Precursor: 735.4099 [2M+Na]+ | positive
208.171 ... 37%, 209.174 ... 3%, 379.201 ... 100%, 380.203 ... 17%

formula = C21H28N2O3
fragments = 208.171 C13H22NO+
groups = amide; methoxy; nitrile; benzene ring; piperidine
smiles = COc1cc(C#N)ccc1OCCCC(=O)N1CCCC2CCCCC21
instrument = Bruker timsTOF Pro 2
collision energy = 60 eV
ccs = 270.6
